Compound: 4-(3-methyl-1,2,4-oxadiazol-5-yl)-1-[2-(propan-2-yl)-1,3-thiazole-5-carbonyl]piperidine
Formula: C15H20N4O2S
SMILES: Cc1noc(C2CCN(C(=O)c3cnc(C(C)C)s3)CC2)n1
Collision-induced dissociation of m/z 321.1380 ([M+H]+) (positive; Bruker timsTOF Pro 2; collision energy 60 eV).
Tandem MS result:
{"mzs": [82.0657, 83.0246, 83.9909, 85.0113, 87.0273, 94.0661, 108.0450, 110.0064, 111.0140, 111.9856, 112.0221, 126.0377, 128.0531, 134.0607, 138.0011, 140.0165, 154.0328, 168.0365, 183.0593, 264.0811], "intensities": [9.6, 52.2, 74.2, 2.8, 3.6, 3.3, 3.6, 2.7, 6.5, 2.9, 13.0, 100.0, 2.7, 3.4, 2.8, 4.9, 6.4, 3.0, 5.0, 4.4]}
